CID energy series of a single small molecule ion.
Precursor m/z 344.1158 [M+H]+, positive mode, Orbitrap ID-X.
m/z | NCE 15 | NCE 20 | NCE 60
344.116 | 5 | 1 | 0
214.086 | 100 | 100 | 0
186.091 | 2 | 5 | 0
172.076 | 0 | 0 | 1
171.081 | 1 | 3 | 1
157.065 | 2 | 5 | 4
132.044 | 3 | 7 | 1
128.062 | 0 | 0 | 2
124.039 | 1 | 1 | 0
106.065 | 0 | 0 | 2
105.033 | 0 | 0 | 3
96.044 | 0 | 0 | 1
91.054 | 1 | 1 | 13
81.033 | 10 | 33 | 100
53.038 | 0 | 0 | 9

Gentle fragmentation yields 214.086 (C13H12NO2+) as the main ion, while stronger fragmentation makes 81.033 (C5H5O+) the main ion.
Fragments	214.086 C13H12NO2+, 91.054 C7H7+, 81.033 C5H5O+
Formula	C18H18ClN3O2
Smiles	C(NC(=O)c1ccc(Cn2nc(C)c(Cl)c2C)o1)c1ccccc1
